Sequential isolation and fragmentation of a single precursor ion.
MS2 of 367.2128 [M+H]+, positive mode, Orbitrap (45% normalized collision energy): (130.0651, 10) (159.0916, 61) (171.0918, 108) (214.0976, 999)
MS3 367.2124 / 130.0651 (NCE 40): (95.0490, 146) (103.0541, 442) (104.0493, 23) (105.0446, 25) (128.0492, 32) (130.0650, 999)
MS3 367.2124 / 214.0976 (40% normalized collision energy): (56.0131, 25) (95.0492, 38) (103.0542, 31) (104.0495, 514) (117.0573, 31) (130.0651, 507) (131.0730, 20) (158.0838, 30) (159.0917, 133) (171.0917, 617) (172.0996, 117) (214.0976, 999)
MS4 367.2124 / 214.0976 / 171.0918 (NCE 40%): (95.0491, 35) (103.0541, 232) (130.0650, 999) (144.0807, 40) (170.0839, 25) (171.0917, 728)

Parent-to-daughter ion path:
C21H27N4O2+, minus C12H19N3O2 gives C9H8N+
C21H27N4O2+, minus C9H15NO gives C12H12N3O+, minus CHNO gives C11H11N2+
- Suggest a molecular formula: C21H26N4O2
- What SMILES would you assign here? COC1C2CC3CN(C(=O)NCc4cnc(C)n4-c4ccccc4)C1C3C2
